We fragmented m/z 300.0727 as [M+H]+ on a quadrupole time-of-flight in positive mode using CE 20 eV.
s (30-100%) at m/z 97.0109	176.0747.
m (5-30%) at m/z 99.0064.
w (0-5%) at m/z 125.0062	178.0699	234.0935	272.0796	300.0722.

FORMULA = C13H17NO3S2
SMILES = O=C(Cc1cccs1)N(C1CC1)C1CCS(=O)(=O)C1
NAME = N-cyclopropyl-N-(1,1-dioxo-1lambda6-thiolan-3-yl)-2-(thiophen-2-yl)acetamide
